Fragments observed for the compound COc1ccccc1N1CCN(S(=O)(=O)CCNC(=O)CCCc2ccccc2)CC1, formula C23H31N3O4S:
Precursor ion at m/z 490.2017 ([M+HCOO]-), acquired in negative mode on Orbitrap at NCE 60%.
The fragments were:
44.998	100
63.962	10	O2S-
64.970	16	HO2S-
120.013	2	C3H6NO2S-
